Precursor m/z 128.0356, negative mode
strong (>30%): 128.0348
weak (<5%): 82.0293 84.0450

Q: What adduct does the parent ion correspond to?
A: [M-H]-
Q: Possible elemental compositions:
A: C5H7NO3 (+2.2 ppm)
Q: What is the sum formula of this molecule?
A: C5H7NO3
Q: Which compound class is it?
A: Organic acids and derivatives > Carboxylic acids and derivatives > Amino acids, peptides, and analogues
Q: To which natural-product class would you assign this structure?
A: Amino acids and Peptides > Small peptides > Aminoacids
Q: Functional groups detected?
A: carboxylic acid; lactam
Q: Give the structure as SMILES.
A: O=C1CCC(C(=O)O)N1
Q: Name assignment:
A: L-Pyroglutamic acid
Q: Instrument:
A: Orbitrap ID-X
Q: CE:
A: NCE 20/30/60 merged
